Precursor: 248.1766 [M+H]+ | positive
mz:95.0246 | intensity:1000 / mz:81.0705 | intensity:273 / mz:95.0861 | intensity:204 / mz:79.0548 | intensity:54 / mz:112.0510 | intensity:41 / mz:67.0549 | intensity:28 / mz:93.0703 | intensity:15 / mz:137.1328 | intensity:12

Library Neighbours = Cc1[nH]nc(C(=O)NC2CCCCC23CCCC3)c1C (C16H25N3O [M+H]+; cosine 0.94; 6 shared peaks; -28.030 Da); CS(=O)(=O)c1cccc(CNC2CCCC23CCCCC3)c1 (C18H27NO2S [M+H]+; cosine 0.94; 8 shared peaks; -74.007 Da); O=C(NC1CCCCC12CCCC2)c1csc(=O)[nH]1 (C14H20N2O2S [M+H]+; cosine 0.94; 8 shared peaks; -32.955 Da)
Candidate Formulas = C11H22FN3O2 (-1.1 ppm), C12H26NO2P (-3.2 ppm), C14H21N3O (+3.5 ppm), C13H26ClNO (-3.9 ppm), C7H18FN9 (+9.7 ppm)
Formula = C14H21N3O
Precursor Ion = C14H22N3O+
Smiles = O=C(NC1CCCCC12CCCC2)c1cc[nH]n1
Instrument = Bruker timsTOF Pro 2
Collision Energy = 40 eV
Ccs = 160.0
